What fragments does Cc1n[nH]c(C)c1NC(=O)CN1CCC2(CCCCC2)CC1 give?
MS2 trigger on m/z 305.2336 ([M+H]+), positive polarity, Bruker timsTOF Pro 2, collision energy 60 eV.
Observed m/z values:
67.0546 (7, C5H7+), 70.0652 (8, C4H8N+), 79.0551 (6, C6H7+), 81.0700 (19, C6H9+), 95.0860 (12, C7H11+), 109.1018 (11, C8H13+), 166.1599 (100, C11H20N+)
CCS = 181.7
